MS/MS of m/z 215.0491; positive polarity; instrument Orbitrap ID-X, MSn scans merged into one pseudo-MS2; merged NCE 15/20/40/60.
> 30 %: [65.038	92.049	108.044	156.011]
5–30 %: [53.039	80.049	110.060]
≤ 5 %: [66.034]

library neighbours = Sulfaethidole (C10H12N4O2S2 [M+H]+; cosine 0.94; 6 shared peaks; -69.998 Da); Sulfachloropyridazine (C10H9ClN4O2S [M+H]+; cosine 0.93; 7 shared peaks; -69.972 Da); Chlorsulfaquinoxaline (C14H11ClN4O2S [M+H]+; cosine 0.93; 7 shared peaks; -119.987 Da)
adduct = [M+H]+
formula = C8H10N2O3S
precursor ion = C8H11N2O3S+
fragments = 156.011 C6H6NO2S+; 92.049 C6H6N+
name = sulfacetamide
smiles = CC(=O)NS(=O)(=O)c1ccc(N)cc1
